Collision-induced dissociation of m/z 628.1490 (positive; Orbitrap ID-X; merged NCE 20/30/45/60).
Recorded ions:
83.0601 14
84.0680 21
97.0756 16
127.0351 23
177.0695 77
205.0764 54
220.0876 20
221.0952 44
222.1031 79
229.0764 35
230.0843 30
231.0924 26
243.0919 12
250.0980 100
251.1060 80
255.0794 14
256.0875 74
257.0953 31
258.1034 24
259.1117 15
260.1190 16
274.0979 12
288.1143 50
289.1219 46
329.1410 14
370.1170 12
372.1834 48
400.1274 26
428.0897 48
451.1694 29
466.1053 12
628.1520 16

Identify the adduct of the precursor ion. [M+H]+. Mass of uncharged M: 627.1422. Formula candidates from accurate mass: C29H27F2N5O5S2 (-0.7 ppm), C26H29Cl2F2N7O3S (+3.1 ppm), C23H34NO15PS (+4.9 ppm); 487 CHNOPSFCl formulas within 5 ppm. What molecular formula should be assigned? C29H27F2N5O5S2. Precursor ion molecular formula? C29H28F2N5O5S2+. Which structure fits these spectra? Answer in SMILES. COc1ncc(-c2ccc3nccc(C#CCN4CCN(S(C)(=O)=O)CC4)c3c2)cc1NS(=O)(=O)c1ccc(F)cc1F.
